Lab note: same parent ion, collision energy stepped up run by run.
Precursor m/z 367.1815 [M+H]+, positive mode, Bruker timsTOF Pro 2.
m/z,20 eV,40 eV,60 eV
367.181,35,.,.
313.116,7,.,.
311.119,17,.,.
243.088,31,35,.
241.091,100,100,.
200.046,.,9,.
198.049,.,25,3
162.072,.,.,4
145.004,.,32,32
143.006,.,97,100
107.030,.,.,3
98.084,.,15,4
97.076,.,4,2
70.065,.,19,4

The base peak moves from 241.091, C12H15ClFN2+, at the lowest energy to 143.006, C7H5ClF+, at the highest.
fragments: 311.119 C13H17ClFN6+, 241.091 C12H15ClFN2+, 198.049 C10H10ClFN+, 143.006 C7H5ClF+, 98.084 C5H10N2+, 70.065 C4H8N+
formula: C17H24ClFN6
smiles: CC(C)(C)n1nnnc1CN1CCN(Cc2ccc(F)cc2Cl)CC1
